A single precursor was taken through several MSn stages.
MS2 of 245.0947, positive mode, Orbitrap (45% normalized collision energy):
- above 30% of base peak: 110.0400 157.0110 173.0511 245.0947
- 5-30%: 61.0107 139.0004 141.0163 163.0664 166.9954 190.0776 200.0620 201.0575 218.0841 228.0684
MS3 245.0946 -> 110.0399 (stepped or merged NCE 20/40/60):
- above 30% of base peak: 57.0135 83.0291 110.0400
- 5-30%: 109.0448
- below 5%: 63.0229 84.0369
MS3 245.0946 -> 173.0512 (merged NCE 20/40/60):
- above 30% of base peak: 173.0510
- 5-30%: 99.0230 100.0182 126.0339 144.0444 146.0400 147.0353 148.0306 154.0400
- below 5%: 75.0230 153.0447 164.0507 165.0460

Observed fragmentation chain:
C11H10FN6+ -(C5H5N5)-> C6H5FN+
Q: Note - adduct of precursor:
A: [M+H]+
Q: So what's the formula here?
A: C11H9FN6
Q: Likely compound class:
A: Organoheterocyclic compounds > Pyrazolopyrimidines > Pyrazolo3,4-dpyrimidines
Q: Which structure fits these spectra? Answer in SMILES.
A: c1(Nc2[nH]nc3ncnc(N)c23)ccc(F)cc1
